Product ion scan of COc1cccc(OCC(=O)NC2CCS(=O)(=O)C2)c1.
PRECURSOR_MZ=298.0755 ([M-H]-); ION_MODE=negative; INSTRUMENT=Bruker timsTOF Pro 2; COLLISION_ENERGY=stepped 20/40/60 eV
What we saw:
63.963, int 0.14 (O2S-)
78.986, int 0.16 (CH3O2S-)
107.037, int 0.21 (C6H5NO-)
108.022, int 0.39 (C6H4O2-)
122.062, int 0.42 (C7H8NO-)
123.046, int 0.31 (C7H7O2-)
148.077, int 0.03 (C9H10NO-)
163.040, int 0.03 (C9H7O3-)
176.108, int 0.06 (C11H14NO-)
180.067, int 1.00 (C9H10NO3-)
298.075, int 0.17 (C13H16NO5S-)
CCS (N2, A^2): 168.2
